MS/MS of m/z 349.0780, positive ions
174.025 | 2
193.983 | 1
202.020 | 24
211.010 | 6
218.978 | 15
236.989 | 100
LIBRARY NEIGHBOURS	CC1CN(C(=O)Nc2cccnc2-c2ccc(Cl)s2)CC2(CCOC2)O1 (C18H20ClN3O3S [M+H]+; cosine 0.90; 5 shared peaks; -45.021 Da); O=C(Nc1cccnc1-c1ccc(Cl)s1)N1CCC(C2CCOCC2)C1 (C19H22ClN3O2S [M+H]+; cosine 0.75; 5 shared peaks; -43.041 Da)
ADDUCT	[M+H]+
FORMULA	C17H17ClN2O2S
FRAGMENTS	236.989 C10H6ClN2OS+, 218.978 C10H4ClN2S+, 211.010 C9H8ClN2S+, 202.020 C10H6N2OS+
SMILES	c1cnc(-c2ccc(Cl)s2)c(NC(=O)C2CCOC2C2CC2)c1
NAME	rac-(2R,3S)-N-[2-(5-chlorothiophen-2-yl)pyridin-3-yl]-2-cyclopropyloxolane-3-carboxamide
INSTRUMENT	Bruker timsTOF Pro 2
COLLISION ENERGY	40 eV
CCS	178.6
